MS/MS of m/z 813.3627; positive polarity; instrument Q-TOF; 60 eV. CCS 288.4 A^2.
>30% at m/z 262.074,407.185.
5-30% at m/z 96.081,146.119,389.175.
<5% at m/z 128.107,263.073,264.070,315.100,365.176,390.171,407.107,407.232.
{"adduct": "[2M+H]+", "formula": "C20H27ClN4O3", "groups": "alcohol, methoxy, urea, benzene ring, piperidine, pyrazole, aryl chloride", "smiles": "COCC1(O)CCN(C(=O)Nc2cnn(-c3ccccc3Cl)c2C(C)C)CC1"}
